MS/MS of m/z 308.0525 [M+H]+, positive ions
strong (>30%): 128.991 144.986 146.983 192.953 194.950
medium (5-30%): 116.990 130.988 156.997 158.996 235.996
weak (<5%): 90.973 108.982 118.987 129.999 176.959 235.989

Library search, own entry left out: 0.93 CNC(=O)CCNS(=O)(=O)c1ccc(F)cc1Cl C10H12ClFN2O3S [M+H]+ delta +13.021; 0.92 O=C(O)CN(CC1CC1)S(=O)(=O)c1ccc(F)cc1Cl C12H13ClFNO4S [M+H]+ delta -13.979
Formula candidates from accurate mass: C10H9ClF3N5O (+1.5 ppm), C6H10F4N5O3P (-1.7 ppm), C12H15ClFNO3S (+2.3 ppm), C8H14ClF3N3O2P (-3.9 ppm); 70 CHNOPSFCl formulas within 10 ppm
What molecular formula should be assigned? C12H15ClFNO3S
List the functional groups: sulfonamide, benzene ring, aryl fluoride, aryl chloride
SMILES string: CC1CCOCCN1S(=O)(=O)c1c(F)cccc1Cl
Instrument: Bruker timsTOF Pro 2
Collision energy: 40 eV
CCS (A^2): 153.7
